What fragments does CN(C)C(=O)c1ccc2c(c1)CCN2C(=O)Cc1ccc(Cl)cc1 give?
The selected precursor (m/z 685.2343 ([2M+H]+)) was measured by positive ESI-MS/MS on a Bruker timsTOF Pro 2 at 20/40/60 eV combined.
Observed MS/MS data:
strong (>30%): 343.121 [C19H20ClN2O2+]
medium (5-30%): 146.060 [C9H8NO+] 298.064 [C17H13ClNO2+]
CCS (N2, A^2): 255.3
